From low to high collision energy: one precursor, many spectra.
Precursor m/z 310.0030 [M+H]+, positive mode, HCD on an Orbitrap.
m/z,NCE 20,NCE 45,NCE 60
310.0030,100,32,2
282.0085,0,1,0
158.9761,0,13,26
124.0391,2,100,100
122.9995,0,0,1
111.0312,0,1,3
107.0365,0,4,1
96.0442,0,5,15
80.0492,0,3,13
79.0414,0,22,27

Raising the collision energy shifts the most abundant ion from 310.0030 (C14H10Cl2NO3+) to 124.0391 (C6H6NO2+).
fragments: 158.9761 C7H5Cl2+; 124.0391 C6H6NO2+; 96.0442 C5H6NO+; 80.0492 C5H6N+; 79.0414 C5H5N+
formula: C14H9Cl2NO3
smiles: O=C(COC(=O)c1ccncc1)c1ccc(Cl)c(Cl)c1
name: 2-(3,4-dichlorophenyl)-2-oxoethyl isonicotinate
